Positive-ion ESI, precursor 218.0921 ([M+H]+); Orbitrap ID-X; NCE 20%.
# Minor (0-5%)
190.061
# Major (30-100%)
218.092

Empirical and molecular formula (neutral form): C11H11N3O2
Which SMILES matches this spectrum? CCNc1ncnc2cc(C(=O)O)ccc12
